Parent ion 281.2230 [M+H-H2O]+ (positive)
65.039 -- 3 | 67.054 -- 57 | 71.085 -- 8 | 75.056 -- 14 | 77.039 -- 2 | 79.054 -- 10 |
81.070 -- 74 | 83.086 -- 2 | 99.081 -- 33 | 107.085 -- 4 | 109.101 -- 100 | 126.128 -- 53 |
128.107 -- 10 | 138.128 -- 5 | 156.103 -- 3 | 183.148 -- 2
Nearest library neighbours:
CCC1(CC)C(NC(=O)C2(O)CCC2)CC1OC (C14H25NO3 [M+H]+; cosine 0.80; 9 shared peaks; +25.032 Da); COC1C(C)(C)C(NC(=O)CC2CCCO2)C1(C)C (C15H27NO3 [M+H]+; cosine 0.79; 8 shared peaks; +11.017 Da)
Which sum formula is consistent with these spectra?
C16H30N2O3
List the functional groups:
amide, alcohol
Proposed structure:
O=C(CCC(C)C)NCC(=O)NCC1(O)CCCCCC1
Instrument:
Bruker timsTOF Pro 2
Collision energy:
40 eV
Collision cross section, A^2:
175.6
